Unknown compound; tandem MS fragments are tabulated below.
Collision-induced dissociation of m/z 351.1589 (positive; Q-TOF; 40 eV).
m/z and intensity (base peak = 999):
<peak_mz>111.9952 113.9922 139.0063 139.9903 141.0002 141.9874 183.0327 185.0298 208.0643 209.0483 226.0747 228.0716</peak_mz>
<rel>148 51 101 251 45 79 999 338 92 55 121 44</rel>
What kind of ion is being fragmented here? [M+H]+. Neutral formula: C17H23ClN4O2. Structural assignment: O=C(NC1CCCCC1)N1CCN(C(=O)c2cc(Cl)ccn2)CC1.
